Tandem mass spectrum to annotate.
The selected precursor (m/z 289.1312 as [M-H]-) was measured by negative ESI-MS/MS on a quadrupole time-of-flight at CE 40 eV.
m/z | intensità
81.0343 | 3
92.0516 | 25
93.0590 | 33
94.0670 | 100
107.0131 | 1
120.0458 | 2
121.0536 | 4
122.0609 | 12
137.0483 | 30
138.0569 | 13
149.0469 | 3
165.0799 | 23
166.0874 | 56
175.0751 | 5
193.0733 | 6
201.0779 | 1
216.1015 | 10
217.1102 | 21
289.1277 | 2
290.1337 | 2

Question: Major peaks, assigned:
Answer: 166.0874 C9H12NO2-; 94.0670 C6H8N-; 93.0590 C6H7N-
Question: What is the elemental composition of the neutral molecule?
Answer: C14H18N4O3
Question: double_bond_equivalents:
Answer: 8
Question: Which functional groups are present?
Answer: ester; amide; pyrazole
Question: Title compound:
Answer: ethyl 2,4-dimethyl-5-[(1-methyl-1H-pyrazol-4-yl)carbamoyl]-1H-pyrrole-3-carboxylate
Question: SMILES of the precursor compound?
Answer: CCOC(=O)c1c(C)[nH]c(C(=O)Nc2cnn(C)c2)c1C
